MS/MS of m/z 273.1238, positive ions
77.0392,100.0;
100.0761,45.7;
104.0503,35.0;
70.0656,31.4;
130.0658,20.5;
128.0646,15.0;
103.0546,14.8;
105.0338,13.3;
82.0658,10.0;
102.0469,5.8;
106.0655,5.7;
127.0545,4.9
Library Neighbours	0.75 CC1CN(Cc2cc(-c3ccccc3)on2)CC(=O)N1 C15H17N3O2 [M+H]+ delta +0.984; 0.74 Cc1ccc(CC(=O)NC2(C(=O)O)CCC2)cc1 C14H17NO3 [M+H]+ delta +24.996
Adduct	[M+H]+
Neutral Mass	272.1161
Formula	C15H16N2O3
Diagnostic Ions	77.0392 = phenyl, 70.0656 = pyrrolinium (proline/pyrrolidine immonium)
Smiles	O=C(O)C1CCCN1Cc1cc(-c2ccccc2)no1
Instrument	Bruker timsTOF Pro 2
Collision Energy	60 eV
Ccs	167.6
